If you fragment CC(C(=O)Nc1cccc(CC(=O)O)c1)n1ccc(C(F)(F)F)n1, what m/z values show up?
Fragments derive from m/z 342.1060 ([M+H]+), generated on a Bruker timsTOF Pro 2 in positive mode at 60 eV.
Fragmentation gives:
<peaks>
91.055: 22
95.030: 6
105.071: 4
106.067: 6
115.055: 11
117.026: 44 "C4H3F2N2+"
117.058: 22 "C8H7N+"
123.036: 17 "C6H4FN2+"
132.081: 18 "C9H10N+"
142.066: 13
143.042: 100 "C6H5F2N2+"
163.048: 11 "C6H6F3N2+"
</peaks>
Collision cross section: 169.7
